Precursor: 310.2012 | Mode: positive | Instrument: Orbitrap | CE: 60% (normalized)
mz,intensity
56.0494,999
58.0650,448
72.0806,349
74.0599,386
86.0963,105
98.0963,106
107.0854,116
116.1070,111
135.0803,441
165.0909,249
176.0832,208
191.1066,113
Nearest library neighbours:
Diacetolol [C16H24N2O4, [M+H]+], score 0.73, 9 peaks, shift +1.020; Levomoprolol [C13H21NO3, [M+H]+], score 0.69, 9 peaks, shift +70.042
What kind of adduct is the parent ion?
[M+H]+
Monoisotopic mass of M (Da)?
309.1940
Formula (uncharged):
C17H27NO4
Exercise: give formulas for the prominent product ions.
135.0803 C9H11O+; 58.0650 C3H8N+; 56.0494 C3H6N+
Compound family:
Phenol esters
Groups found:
ester, alcohol, secondary amine, benzene ring
2D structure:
CC(=O)Oc1c(C)cc(OCC(O)CNC(C)C)c(C)c1C
Which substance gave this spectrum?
Metipranolol
